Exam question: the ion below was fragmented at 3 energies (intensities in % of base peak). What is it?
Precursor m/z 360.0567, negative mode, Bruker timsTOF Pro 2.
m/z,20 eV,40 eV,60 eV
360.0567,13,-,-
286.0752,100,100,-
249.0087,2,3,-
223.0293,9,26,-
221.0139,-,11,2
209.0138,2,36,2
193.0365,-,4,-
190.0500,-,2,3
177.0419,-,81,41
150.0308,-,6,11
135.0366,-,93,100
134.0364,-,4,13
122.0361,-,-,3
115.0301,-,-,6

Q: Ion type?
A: [M-H]-
Q: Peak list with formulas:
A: 223.0293 C8H7N4O2S-; 221.0139 C8H5N4O2S-; 209.0138 C7H5N4O2S-; 177.0419 C7H5N4O2-
Q: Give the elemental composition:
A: C15H12FN5O3S
Q: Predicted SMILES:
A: C(=O)(CSc1nc2nc(O)c(C)nc2c(=O)[nH]1)Nc1ccc(F)cc1
